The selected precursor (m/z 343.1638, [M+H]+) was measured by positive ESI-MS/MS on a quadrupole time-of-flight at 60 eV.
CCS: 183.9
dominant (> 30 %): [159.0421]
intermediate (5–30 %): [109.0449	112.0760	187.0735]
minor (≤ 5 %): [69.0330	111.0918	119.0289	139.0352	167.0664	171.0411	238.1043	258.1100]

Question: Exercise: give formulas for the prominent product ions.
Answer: 187.0735 C10H10F3+; 112.0760 C6H10NO+; 109.0449 C7H6F+
Question: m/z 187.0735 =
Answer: C10H10F3+
Question: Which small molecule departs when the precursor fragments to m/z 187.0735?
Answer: C7H12N2O2
Question: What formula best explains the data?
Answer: C17H21F3N2O2
Question: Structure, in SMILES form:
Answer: CC(C)(C(=O)NCCNC(=O)C1CC1)c1cccc(C(F)(F)F)c1
